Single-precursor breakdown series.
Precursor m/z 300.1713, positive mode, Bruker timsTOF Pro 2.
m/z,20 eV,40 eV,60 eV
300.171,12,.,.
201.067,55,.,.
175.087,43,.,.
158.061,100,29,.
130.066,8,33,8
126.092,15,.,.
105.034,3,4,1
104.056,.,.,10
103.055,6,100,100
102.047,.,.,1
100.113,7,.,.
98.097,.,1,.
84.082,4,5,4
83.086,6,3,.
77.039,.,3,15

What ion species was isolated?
[M+H]+
Fragment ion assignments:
201.067 C11H9N2O2+, 175.087 C10H11N2O+, 158.061 C10H8NO+, 130.066 C9H8N+, 126.092 C7H12NO+, 77.039 C6H5+
Formula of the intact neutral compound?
C17H21N3O2
Write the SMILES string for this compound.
CC(C)C1CCN1C(=O)NCc1coc(-c2ccccc2)n1
Identify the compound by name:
N-[(2-phenyl-1,3-oxazol-4-yl)methyl]-2-(propan-2-yl)azetidine-1-carboxamide
